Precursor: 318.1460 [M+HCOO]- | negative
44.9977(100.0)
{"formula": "C15H19N3O2", "smiles": "CCc1nn(C)cc1C(=O)NCc1ccc(CO)cc1", "instrument": "Orbitrap ID-X", "collision_energy": "NCE 20%"}
